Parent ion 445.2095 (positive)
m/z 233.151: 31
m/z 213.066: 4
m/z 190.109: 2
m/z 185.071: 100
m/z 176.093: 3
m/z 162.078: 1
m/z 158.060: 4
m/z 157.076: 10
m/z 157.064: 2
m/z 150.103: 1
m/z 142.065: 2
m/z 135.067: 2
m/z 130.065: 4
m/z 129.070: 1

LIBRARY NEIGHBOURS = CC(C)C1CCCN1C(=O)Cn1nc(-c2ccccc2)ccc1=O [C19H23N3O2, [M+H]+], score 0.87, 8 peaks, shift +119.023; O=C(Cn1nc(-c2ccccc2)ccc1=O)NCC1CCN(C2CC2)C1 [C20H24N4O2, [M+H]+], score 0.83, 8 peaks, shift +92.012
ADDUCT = [M+H]+
CANDIDATE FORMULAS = C23H24N8O2 (0.0 ppm), C27H31ClF2O (-2.1 ppm), C13H33N8O5PS (-2.3 ppm), C20H25FN8O3 (-2.6 ppm), C18H33FO11 (+3.5 ppm); 83 CHNOPSFCl formulas within 5 ppm
FORMULA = C23H24N8O2
FRAGMENTS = 233.151 C11H17N6+, 213.066 C12H9N2O2+, 185.071 C11H9N2O+, 176.093 C8H10N5+, 157.076 C10H9N2+
RDBE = 16
SMILES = Cc1nnc2ccc(N3CCCN(C(=O)Cn4nc(-c5ccccc5)ccc4=O)CC3)nn12
INSTRUMENT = Orbitrap ID-X
COLLISION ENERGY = 60% (normalized)
